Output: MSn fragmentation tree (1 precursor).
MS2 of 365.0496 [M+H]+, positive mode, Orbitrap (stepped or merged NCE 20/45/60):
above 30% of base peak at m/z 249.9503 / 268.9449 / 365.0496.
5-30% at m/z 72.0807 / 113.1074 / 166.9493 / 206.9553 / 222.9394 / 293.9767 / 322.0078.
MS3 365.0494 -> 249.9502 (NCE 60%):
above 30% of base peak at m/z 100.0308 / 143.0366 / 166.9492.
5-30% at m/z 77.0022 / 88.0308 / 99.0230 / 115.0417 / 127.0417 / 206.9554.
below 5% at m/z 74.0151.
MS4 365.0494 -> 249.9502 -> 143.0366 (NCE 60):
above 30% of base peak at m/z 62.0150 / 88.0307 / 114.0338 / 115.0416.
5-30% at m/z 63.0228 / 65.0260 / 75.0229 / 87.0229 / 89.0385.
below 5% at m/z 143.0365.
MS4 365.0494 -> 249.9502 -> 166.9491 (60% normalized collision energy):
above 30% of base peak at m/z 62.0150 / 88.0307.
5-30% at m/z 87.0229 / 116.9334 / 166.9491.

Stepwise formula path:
C16H18BrN2O3+ -(C6H13NO)-> C10H5BrNO2+ -(CBrO)-> C9H5NO+
formula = C16H17BrN2O3
smiles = CCN1CCN(C(=O)c2cc3cc(Br)ccc3oc2=O)CC1
